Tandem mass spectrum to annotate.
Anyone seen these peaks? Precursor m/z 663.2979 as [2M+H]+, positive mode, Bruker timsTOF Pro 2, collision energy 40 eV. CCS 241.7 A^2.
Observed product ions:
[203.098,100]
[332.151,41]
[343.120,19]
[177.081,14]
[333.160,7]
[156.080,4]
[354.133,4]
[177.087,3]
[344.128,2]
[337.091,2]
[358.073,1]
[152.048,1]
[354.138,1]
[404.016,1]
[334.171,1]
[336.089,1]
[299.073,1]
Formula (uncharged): C16H18FN5O2
Rings/DBs: 10
Functional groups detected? amide; urea; benzene ring; pyrazole; aryl fluoride
Structure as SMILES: Cc1c(C(C)NC(=O)C2CNC(=O)N2)cnn1-c1ccc(F)cc1
